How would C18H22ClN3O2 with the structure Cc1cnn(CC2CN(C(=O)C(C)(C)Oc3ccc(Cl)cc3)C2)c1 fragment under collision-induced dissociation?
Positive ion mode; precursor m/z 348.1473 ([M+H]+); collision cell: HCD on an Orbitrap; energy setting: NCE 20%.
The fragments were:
strong (>30%): 192.1494 [C11H18N3+] 221.1523 348.1468 [C18H23ClN3O2+]
medium (5-30%): 121.0759 [C7H9N2+] 162.1025 [C9H12N3+] 220.1444 [C12H18N3O+]
weak (<5%): 150.1025 [C8H12N3+]
